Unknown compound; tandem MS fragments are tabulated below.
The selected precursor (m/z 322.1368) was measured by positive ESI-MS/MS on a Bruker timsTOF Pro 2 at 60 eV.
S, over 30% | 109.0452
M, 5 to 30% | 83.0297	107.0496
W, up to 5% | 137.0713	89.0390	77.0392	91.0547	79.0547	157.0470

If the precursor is [M+H]+, then M = 322.1368 - 1.0073 = 321.1295 Da.
Accurate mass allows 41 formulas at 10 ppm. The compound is C16H17F2N3O2 (+2.0 ppm, 9 rings plus double bonds).
The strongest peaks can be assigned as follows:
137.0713 C7H9N2O+, loss of C9H9F2NO
109.0452 C7H6F+, loss of C9H12FN3O2
107.0496 C7H7O+, loss of C9H11F2N3O
Everything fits O=c1c2c(ncn1Cc1ccccc1OC(F)F)CCNCC2, a C16H17F2N3O2 molecule.
